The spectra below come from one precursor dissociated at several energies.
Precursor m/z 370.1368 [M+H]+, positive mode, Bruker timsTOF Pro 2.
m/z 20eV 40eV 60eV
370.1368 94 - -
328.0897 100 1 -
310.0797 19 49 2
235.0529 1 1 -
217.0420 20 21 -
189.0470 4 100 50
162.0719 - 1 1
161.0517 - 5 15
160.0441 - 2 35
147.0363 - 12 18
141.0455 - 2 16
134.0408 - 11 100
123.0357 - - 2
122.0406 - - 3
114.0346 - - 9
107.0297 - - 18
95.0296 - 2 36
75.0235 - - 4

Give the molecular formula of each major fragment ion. 328.0897 C17H12F2N3O2+; 310.0797 C17H10F2N3O+; 217.0420 C11H6FN2O2+; 95.0296 C6H4F+. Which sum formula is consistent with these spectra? C20H17F2N3O2. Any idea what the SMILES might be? CC(C)N(C(=O)c1nn(-c2ccc(F)cc2)ccc1=O)c1ccc(F)cc1. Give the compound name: N,1-bis(4-fluorophenyl)-4-oxo-N-(propan-2-yl)-1,4-dihydropyridazine-3-carboxamide.
